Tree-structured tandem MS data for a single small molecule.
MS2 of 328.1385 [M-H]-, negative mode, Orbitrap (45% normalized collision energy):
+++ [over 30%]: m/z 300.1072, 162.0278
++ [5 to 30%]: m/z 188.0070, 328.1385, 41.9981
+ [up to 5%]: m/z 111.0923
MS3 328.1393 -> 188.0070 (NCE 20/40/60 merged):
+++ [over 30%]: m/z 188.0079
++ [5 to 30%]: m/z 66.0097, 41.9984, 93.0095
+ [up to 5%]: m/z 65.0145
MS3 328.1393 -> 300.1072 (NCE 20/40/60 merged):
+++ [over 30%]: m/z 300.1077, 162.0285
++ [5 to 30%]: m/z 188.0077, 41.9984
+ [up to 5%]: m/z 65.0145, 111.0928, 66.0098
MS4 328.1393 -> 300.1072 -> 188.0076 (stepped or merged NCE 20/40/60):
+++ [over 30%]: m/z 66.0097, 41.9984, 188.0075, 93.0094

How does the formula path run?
C14H17F3N5O- -(C8H16N2)-> C6HF3N3O-
C14H17F3N5O- -(C2H4)-> C12H13F3N5O- -(C6H12N2)-> C6HF3N3O-
Formula: C14H18F3N5O
Name: 4-cyclobutyl-N-[6-(trifluoromethyl)pyrimidin-4-yl]piperazine-1-carboxamide
Smiles: O=C(Nc1cc(C(F)(F)F)ncn1)N1CCN(C2CCC2)CC1
